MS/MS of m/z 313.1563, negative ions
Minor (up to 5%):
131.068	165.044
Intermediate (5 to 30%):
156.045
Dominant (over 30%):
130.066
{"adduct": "[M-H]-", "formula": "C18H22N2O3", "smiles": "N#CCc1ccccc1CC(=O)NC1CC(O)C12CCOCC2", "instrument": "Bruker timsTOF Pro 2", "collision_energy": "60 eV", "ccs": "172.3"}
